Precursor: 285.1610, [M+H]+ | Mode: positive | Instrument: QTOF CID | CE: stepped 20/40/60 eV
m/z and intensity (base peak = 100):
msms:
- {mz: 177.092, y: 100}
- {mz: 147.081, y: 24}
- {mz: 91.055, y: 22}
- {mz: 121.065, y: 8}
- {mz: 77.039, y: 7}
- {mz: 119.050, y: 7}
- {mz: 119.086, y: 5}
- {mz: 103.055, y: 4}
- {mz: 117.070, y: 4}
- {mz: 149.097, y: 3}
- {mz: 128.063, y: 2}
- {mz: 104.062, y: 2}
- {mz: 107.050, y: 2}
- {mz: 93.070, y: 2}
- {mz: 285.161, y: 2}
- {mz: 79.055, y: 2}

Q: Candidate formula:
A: C17H20N2O2
Q: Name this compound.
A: [(5-methoxy-2-methyl-2,3-dihydro-1-benzofuran-6-yl)methyl][(pyridin-4-yl)methyl]amine
Q: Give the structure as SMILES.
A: COc1cc2c(cc1CNCc1ccncc1)OC(C)C2
